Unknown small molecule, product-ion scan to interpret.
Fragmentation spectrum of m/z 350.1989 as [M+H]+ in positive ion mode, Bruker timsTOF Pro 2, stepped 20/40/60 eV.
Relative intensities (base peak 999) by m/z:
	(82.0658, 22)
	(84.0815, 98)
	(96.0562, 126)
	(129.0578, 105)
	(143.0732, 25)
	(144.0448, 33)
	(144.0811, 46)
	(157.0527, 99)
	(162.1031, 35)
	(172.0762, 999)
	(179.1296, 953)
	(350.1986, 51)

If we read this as [M+H]+, the neutral should be 350.1989 - 1.0073 = 349.1916 Da.
Mass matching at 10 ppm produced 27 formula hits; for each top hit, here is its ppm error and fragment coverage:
C17H24FN5O2 +0.6 ppm, 95%
C12H25ClFN9 +3.1 ppm, 92%
C20H23N5O +3.9 ppm, 95%
C17H27N5OS -5.8 ppm, 95%
Result: C20H23N5O (+3.9 ppm, RDBE 12). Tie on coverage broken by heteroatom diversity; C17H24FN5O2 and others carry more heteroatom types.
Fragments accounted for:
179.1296 C9H15N4+, loss of C11H9NO
172.0762 C11H10NO+, loss of C9H14N4
162.1031 C9H12N3+, loss of C11H12N2O
157.0527 C8H5N4+, loss of C12H19NO
144.0811 C10H10N+, loss of C10H14N4O
144.0448 C9H6NO+, loss of C11H18N4
129.0578 C9H7N+, loss of C11H17N4O
96.0562 C4H6N3+, loss of C16H18N2O
84.0815 C5H10N+, loss of C15H14N4O; tetrahydropyridinium (piperidine type)
Fragment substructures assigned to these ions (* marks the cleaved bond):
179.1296 *N1CCC(Nc2cccnn2)CC1
172.0762 *C(=O)c1c[nH]c2c(CC)cccc12
162.1031 *CCC(CC*)Nc1cccnn1
144.0811 *c1c[nH]c2c(CC)cccc12
Identified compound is N-[1-(7-ethyl-1H-indole-3-carbonyl)piperidin-4-yl]pyridazin-3-amine; C20H23N5O; C(=O)(c1c[nH]c2c(CC)cccc12)N1CCC(Nc2cccnn2)CC1
